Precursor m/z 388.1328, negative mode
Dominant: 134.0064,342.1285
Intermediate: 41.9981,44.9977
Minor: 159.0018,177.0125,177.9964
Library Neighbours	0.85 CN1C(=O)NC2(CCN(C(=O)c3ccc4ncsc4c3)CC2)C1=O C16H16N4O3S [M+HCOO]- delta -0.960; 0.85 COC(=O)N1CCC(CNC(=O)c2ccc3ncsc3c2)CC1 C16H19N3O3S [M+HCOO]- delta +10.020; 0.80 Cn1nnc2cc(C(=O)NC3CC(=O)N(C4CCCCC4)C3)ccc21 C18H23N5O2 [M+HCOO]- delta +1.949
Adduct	[M+HCOO]-
Candidate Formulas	C12H24Cl2FN5O (+1.2 ppm), C10H17N9O5 (-1.9 ppm), C18H21N3O2S (-2.5 ppm), C15H23Cl2N5 (+4.5 ppm); 31 CHNOPSFCl formulas within 5 ppm
Formula	C18H21N3O2S
Fragments	342.1285 C18H20N3O2S-; 134.0064 C7H4NS-; 41.9981 CNO-
Smiles	C(=O)(NC1CC(=O)N(C2CCCCC2)C1)c1cnc2ccsc2c1
Instrument	Orbitrap ID-X
Collision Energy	NCE 15/20/60 merged
